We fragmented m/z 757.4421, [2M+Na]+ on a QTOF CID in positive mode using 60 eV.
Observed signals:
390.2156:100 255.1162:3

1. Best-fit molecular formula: C22H29N3O2
2. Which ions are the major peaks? 390.2156 C22H29N3NaO2+
3. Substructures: amide, alcohol, benzene ring, piperidine, pyrazole
4. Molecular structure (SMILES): O=C(c1ccn(C2CCCCC2)n1)N1CCCC(CO)(c2ccccc2)C1
